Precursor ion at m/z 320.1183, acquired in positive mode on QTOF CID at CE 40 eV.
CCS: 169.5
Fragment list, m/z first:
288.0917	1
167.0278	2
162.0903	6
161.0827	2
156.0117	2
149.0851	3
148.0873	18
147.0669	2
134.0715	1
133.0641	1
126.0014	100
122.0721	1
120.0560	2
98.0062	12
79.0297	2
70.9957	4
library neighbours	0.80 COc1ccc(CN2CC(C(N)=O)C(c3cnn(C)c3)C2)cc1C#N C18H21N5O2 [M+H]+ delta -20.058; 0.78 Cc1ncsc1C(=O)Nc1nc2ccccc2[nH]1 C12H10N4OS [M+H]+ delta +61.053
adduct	[M+H]+
formula	C14H17N5O2S
smiles	COCc1ncsc1C(=O)N1CCN(c2cnccn2)CC1
name	2-{4-[4-(methoxymethyl)-1,3-thiazole-5-carbonyl]piperazin-1-yl}pyrazine
